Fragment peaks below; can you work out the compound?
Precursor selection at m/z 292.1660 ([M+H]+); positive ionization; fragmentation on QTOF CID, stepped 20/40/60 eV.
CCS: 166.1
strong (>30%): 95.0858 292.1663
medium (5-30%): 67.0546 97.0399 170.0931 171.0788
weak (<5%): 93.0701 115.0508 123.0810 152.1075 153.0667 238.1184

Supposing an [M+H]+ ion, M works out to 292.1660 - 1.0073 = 291.1587 Da.
Accurate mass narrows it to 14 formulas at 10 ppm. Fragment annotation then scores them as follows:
C15H21N3O3 +1.5 ppm, 100%
C12H22FN3O4 -2.4 ppm, 94%
C9H22N7O2P +5.0 ppm, 95%
C8H18FN9O2 +6.8 ppm, 100%
Tie-break: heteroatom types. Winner C15H21N3O3 (+1.5 ppm, RDBE 7); runner-up C8H18FN9O2 needs more element kinds.
How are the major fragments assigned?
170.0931 C7H12N3O2+, loss of C8H10O
123.0810 C8H11O+, loss of C7H11N3O2
97.0399 C4H5N2O+, loss of C11H17NO2
95.0858 C7H11+, loss of C8H11N3O3
67.0546 C5H7+, loss of C10H15N3O3
It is 3-methyl-5-[({1-[(1R,6R)-6-methylcyclohex-3-ene-1-carbonyl]azetidin-3-yl}oxy)methyl]-1,2,4-oxadiazole, C15H21N3O3; SMILES string Cc1noc(COC2CN(C(=O)C3CC=CCC3C)C2)n1.
